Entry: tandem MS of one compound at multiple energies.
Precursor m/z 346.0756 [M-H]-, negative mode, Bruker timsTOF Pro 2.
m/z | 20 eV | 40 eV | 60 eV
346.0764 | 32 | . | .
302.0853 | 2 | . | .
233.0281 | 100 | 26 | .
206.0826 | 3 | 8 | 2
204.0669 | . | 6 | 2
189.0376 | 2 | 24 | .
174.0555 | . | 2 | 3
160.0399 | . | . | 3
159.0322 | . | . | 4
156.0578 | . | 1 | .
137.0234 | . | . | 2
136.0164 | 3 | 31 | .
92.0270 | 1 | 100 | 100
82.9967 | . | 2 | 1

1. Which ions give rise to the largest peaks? 189.0376 C11H9OS-, 92.0270 C6H4O-
2. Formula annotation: C17H17NO5S
3. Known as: 4-{3-[(thiophen-2-yl)methoxy]benzoyl}morpholine-3-carboxylic acid
4. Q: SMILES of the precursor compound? O=C(O)C1COCCN1C(=O)c1cccc(OCc2cccs2)c1
